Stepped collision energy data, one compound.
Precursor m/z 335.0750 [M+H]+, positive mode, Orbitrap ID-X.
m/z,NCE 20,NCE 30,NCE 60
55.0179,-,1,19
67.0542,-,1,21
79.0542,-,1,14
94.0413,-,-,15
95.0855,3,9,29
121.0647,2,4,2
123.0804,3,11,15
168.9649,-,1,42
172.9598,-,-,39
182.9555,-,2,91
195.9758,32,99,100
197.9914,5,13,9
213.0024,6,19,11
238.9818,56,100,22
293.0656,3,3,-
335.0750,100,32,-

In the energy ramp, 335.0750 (C16H20BrN2O+) starts as the base peak and 195.9758 (C8H7BrN+) ends as it.
FRAGMENTS: 238.9818 C9H8BrN2O+, 213.0024 C8H10BrN2+, 197.9914 C8H9BrN+, 195.9758 C8H7BrN+, 123.0804 C8H11O+, 95.0855 C7H11+, 94.0413 C6H6O+, 79.0542 C6H7+
FORMULA: C16H19BrN2O
SMILES: CC(=NNC(=O)C1C2CCCCC21)c1ccc(Br)cc1
NAME: N'-[(1E)-1-(4-bromophenyl)ethylidene]bicyclo[4.1.0]heptane-7-carbohydrazide
